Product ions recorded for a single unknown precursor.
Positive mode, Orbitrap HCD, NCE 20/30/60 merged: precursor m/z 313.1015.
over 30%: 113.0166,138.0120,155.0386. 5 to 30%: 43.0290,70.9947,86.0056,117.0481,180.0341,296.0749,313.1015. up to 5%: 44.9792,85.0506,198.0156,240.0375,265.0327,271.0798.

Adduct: [M+H]+
Formula: C10H16N8S2
Smiles: CN=C(NC#N)NCCSCc1csc(N=C(N)N)n1
Name: Tiotidine
